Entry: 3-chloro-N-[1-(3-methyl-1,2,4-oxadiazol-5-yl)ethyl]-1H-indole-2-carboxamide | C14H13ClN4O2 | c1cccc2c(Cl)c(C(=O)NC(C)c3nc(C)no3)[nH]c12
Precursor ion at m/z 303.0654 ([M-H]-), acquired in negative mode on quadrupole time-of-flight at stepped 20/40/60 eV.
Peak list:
111.020:9 150.012:100[C8H5ClN-] 175.007:24[C9H4ClN2-] 183.057:11[C11H7N2O-] 193.018:7[C9H6ClN2O-] 219.033:50[C11H8ClN2O-] 244.028:8 262.039:5 303.066:26[C14H12ClN4O2-]
